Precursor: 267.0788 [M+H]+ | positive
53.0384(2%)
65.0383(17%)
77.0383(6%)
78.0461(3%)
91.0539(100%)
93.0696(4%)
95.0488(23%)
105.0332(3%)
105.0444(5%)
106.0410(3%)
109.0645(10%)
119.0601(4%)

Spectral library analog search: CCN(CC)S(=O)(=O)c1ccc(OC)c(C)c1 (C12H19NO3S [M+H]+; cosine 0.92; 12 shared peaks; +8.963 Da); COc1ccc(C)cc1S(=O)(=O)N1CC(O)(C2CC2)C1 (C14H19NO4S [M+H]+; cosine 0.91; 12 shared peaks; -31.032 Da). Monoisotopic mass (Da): 266.0725. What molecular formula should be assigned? C12H14N2O3S. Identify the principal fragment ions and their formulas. 109.0645 C7H9O+; 91.0539 C7H7+; 77.0383 C6H5+. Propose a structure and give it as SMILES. COc1ccc(C)cc1S(=O)(=O)n1ccc(C)n1. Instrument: Orbitrap ID-X. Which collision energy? 60% (normalized).
